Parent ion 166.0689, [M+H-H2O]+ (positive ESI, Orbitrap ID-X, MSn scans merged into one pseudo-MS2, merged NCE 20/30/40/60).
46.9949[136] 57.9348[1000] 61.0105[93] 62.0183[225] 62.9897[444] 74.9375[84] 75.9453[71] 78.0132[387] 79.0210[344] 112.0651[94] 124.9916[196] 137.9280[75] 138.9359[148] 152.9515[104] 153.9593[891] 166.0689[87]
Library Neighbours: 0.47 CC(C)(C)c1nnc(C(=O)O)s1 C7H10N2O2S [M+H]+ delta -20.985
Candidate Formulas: C9H13NOS (+2.2 ppm), C6H14FNO2S (-4.0 ppm)
Formula: C9H13NOS
Rdbe: 4
Name: Ulotaront
Smiles: CNCC1OCCc2ccsc21
